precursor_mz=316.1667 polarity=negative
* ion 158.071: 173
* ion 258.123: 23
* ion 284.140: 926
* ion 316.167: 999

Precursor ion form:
[M-H]-
Write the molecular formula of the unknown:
C17H23N3O3
Fragmentation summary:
284.140 C16H18N3O2-; 158.071 C9H8N3-
What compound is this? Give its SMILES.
COCCn1c(NC(=O)C2CCC(O)CC2)nc2ccccc21
Which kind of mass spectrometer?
Bruker timsTOF Pro 2
CE:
20 eV
CCS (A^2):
180.3
